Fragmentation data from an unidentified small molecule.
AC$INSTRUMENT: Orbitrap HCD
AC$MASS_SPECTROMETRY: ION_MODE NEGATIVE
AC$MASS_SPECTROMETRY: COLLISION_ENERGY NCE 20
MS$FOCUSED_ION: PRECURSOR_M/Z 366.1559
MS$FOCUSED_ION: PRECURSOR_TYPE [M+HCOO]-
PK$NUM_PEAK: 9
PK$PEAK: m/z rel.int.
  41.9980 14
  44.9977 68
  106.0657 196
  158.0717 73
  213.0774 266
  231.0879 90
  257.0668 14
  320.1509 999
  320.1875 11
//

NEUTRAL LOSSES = CH2O2 (formic acid from the adduct) to 320.1509
FORMULA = C18H19N5O
SMILES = Cc1ccccc1NC(=O)NCc1cc(-c2ccncc2)nn1C
